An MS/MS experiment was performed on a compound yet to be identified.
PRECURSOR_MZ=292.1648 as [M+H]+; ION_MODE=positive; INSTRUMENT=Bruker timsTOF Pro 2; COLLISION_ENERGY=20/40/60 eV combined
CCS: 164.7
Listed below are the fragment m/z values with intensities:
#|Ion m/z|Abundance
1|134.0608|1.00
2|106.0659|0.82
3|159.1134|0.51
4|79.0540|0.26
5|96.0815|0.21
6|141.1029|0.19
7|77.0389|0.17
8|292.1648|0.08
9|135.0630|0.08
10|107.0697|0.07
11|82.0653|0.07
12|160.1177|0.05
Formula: C15H21N3O3
Groups: amide; alcohol; piperidine
Smiles: NC(=O)CC1(O)CCCN(C(=O)c2cc[nH]c2C2CC2)C1
Name: 2-[1-(2-cyclopropyl-1H-pyrrole-3-carbonyl)-3-hydroxypiperidin-3-yl]acetamide
